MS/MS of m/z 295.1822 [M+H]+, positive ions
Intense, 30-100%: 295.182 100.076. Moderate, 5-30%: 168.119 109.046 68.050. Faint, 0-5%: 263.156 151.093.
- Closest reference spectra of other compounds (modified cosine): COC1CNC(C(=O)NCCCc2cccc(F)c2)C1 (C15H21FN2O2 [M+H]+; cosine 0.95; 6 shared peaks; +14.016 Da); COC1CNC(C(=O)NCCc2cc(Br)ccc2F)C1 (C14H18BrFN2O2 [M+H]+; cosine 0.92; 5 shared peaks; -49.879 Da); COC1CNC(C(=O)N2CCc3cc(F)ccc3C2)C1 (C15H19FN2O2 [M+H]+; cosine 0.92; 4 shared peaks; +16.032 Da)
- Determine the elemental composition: C16H23FN2O2
- Which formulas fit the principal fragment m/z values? 168.119 C10H15FN+, 109.046 C7H6F+, 100.076 C5H10NO+, 68.050 C4H6N+
- Diagnostic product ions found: 109.046 = fluorobenzyl
- Top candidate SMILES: COC1CNC(C(=O)NCC(C)(C)c2cccc(F)c2)C1
- Instrument: Bruker timsTOF Pro 2
- Energy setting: 20/40/60 eV combined
- CCS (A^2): 170.7
